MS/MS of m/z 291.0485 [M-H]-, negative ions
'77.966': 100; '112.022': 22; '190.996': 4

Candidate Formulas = C8H16ClF2N2O3P (+0.9 ppm), C10H16N2O4S2 (+2.1 ppm), C6H12F3N4O4P (+3.3 ppm); 61 CHNOPSFCl formulas within 10 ppm
Formula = C10H16N2O4S2
Groups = carboxylic acid, sulfonamide, thiazole
Smiles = CCc1ncc(S(=O)(=O)NC(C(=O)O)C(C)C)s1
Instrument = Bruker timsTOF Pro 2
Collision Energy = 60 eV
Ccs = 161.8
